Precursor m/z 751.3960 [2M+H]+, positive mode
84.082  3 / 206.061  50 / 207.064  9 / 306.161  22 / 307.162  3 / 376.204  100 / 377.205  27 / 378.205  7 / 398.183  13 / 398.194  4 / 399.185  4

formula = C23H25N3O2
precursor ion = C46H51N6O4+
smiles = CC(C)C(=O)N1CCC(NC(=O)c2ccccc2-c2ccccc2C#N)CC1
instrument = Bruker timsTOF Pro 2
collision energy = stepped 20/40/60 eV
ccs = 267.6
